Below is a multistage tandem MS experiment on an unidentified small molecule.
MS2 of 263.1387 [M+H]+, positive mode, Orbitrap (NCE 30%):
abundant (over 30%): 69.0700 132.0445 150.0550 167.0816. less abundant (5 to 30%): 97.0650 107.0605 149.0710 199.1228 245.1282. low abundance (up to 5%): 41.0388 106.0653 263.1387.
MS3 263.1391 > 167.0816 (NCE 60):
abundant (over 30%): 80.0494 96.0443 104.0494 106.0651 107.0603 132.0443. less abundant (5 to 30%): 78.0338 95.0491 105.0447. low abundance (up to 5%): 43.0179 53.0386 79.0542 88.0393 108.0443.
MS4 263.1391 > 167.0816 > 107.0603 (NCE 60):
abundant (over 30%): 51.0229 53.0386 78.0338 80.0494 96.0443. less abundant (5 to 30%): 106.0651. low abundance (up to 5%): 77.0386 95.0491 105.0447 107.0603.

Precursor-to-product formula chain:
C14H19N2O3+ -(C6H8O)-> C8H11N2O2+ -(C2H4O2)-> C6H7N2+
formula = C14H18N2O3
smiles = C1(C(=O)NC(CC(=O)O)c2ccccn2)CCCC1
